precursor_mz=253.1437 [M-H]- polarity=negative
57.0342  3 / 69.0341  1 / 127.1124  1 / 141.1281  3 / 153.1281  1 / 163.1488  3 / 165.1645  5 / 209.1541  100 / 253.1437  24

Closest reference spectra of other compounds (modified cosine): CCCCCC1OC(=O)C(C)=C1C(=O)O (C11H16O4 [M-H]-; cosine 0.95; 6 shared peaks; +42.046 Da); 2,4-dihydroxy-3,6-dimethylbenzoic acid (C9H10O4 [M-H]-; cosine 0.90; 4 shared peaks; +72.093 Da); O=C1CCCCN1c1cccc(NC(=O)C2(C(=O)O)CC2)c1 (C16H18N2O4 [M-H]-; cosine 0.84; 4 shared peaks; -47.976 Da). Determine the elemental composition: C14H22O4. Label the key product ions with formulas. 209.1541 C13H21O2-, 165.1645 C12H21-, 141.1281 C9H17O-, 57.0342 C3H5O-. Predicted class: Organoheterocyclic compounds > Lactones > Gamma butyrolactones. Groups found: carboxylic acid, lactone, long alkyl chain. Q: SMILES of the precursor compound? C=C1C(=O)OC(CCCCCCCC)C1C(=O)O. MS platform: Orbitrap ID-X. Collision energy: NCE 20.
